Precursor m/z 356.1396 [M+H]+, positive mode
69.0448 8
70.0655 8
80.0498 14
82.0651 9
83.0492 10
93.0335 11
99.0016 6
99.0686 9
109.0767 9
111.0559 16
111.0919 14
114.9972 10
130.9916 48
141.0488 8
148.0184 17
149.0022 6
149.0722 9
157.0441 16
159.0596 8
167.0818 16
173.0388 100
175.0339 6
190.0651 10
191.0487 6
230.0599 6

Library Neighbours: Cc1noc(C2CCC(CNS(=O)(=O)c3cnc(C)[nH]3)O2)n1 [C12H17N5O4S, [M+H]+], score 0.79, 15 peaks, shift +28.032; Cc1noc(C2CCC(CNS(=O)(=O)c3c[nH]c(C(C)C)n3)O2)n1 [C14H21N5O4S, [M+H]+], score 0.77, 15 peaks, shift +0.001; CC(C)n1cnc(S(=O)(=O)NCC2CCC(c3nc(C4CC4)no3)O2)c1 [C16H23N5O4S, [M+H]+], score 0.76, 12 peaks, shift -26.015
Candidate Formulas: C14H21N5O4S (+2.5 ppm), C11H20ClF2N7O2 (-3.3 ppm), C14H22ClN7S (-6.4 ppm), C18H23ClFNO3 (-7.7 ppm), C10H14F5N9 (+8.7 ppm); 72 CHNOPSFCl formulas within 10 ppm
Formula: C14H21N5O4S
Precursor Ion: C14H22N5O4S+
Fragments: 167.0818 C8H11N2O2+; 130.9916 C3H3N2O2S+; 111.0559 C5H7N2O+
Smiles: Cc1noc(C2CCC(CNS(=O)(=O)c3cn(C(C)C)cn3)O2)n1
Instrument: Bruker timsTOF Pro 2
Collision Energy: 40 eV
Ccs: 178.5
